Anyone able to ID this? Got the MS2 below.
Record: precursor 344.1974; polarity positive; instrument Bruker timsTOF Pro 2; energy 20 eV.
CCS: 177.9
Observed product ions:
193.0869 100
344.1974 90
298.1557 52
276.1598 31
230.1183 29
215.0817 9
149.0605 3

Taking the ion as [M+H]+, the neutral mass is 344.1974 - 1.0073 = 343.1901 Da.
Elemental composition C19H25N3O3 (+1.5 ppm, RDBE 9), picked from 39 formulas within 10 ppm.
Product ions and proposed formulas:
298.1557 C17H20N3O2+, loss of ethanol (C2H6O)
276.1598 C16H22NO3+, loss of C3H4N2
230.1183 C14H16NO2+, loss of C5H10N2O
193.0869 C11H13O3+, loss of C8H13N3
Formula C19H25N3O3 - structure O=C(c1ccc(OC)c(COCC)c1)N1CCCC(n2ccnc2)C1.
